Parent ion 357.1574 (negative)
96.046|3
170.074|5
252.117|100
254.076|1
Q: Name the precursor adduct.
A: [M+HCOO]-
Q: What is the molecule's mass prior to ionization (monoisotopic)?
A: 312.1586
Q: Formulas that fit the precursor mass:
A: C14H29FO2S2 (-0.3 ppm), C8H22FN8O2P (+1.5 ppm), C17H20N4O2 (+1.8 ppm), C10H25FN6S2 (+8.3 ppm), C15H19F3N4 (+9.7 ppm); 32 CHNOPSFCl formulas within 10 ppm
Q: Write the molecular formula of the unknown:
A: C17H20N4O2
Q: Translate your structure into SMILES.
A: NC(=O)CC1(O)CCCN(c2ccnc(-c3ccccc3)n2)C1
Q: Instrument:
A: Bruker timsTOF Pro 2
Q: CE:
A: 40 eV
Q: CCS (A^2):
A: 187.0
